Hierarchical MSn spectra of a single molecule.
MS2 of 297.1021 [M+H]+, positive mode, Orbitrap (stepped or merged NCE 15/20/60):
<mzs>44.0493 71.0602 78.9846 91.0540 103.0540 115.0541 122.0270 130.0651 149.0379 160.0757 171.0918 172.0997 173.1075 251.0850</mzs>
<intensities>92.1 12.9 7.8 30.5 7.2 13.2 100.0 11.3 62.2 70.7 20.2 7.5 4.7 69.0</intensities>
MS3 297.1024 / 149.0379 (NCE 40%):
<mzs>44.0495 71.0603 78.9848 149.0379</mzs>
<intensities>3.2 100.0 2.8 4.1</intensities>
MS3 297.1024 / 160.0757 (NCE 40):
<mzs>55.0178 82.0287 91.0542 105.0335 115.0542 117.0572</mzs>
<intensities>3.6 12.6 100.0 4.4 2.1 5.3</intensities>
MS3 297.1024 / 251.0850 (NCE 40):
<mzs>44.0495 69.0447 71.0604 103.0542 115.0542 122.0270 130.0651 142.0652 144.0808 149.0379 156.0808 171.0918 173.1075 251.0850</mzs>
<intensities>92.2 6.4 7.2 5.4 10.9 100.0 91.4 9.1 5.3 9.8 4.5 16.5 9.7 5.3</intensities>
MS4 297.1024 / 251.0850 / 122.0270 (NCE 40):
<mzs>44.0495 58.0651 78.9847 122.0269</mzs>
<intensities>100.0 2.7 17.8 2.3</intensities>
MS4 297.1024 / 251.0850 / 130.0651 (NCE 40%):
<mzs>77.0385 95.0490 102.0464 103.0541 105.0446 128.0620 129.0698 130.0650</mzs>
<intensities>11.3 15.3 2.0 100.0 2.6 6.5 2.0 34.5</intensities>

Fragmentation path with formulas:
C12H17N4O3S+, minus H2N2O gives C12H15N2O2S+, minus C9H7N gives C3H8NO2S+
Q: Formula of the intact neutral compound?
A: C12H16N4O3S
Q: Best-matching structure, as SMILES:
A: CS(=O)(=O)NCCn1cc(C(O)c2ccccc2)nn1
